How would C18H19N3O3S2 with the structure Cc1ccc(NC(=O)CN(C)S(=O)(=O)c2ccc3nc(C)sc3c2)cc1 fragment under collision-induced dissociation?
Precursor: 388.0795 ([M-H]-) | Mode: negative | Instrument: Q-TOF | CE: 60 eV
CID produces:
<mz>92.987 93.997 106.997 148.023 177.048 211.984 241.009 251.065</mz>
<intensity>2 2 2 100 4 6 3 2</intensity>
Collision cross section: 199.1
